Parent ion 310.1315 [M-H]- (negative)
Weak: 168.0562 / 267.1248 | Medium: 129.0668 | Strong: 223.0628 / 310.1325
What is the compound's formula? C16H17N5O2. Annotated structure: C(=O)(NCc1nc(-c2cccc(C#N)c2)c[nH]1)N1CCOCC1. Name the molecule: N-{[4-(3-cyanophenyl)-1H-imidazol-2-yl]methyl}morpholine-4-carboxamide. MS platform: Bruker timsTOF Pro 2. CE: stepped 20/40/60 eV. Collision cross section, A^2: 180.4.
